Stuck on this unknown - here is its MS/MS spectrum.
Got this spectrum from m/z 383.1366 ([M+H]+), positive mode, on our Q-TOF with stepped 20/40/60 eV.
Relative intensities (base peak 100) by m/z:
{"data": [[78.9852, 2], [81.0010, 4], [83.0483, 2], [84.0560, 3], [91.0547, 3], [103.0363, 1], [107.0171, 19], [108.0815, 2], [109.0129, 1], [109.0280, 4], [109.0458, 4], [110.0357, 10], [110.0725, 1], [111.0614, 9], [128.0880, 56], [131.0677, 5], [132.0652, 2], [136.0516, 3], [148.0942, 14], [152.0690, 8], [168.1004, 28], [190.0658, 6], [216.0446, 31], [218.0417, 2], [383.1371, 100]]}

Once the [M+H]+ adduct is accounted for, M = 383.1366 - 1.0073 = 382.1293 Da.
Elemental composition C14H21F3N4O3S (+1.8 ppm, RDBE 5), picked from 131 formulas within 10 ppm.
Main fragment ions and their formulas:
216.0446 C7H10N3O3S+, loss of C7H12F3N
168.1004 C7H13F3N+, loss of C7H9N3O3S
152.0690 C6H9F3N+, loss of C8H13N3O3S
148.0942 C7H12F2N+, loss of C7H10FN3O3S
128.0880 C7H11FN+, loss of C7H11F2N3O3S
Cleaved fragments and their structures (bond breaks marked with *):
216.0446 *C(=O)Nc1ccn(CCS(C)(=O)=O)n1
168.1004 *N1CCC(C(F)(F)F)C1(C)C
Final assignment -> N-[1-(2-methanesulfonylethyl)-1H-pyrazol-3-yl]-2,2-dimethyl-3-(trifluoromethyl)pyrrolidine-1-carboxamide, C14H21F3N4O3S, CC1(C)C(C(F)(F)F)CCN1C(=O)Nc1ccn(CCS(C)(=O)=O)n1
